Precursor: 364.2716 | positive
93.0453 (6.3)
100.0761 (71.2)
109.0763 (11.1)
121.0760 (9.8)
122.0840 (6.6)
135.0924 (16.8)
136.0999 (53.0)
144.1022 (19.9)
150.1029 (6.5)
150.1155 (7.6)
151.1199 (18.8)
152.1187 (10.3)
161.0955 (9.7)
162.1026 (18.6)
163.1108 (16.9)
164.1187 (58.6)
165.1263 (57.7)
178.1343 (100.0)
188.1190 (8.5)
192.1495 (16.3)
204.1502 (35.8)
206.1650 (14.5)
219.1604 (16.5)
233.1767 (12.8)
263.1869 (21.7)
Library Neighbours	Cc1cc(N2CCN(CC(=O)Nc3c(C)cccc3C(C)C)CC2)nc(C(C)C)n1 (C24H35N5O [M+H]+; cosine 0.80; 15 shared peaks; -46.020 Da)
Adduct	[M+H]+
Formula	C19H33N5O2
Fragments	178.1343 C10H16N3+; 164.1187 C9H14N3+; 100.0761 C5H10NO+
Diagnostic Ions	100.0761 = methylene-morpholinium
Groups	alcohol, tertiary amine, piperazine, morpholine, pyrimidine
Smiles	Cc1cc(N2CCN(CC(O)CN3CCOCC3)CC2)nc(C(C)C)n1
Instrument	Bruker timsTOF Pro 2
Collision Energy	60 eV
Ccs	205.5
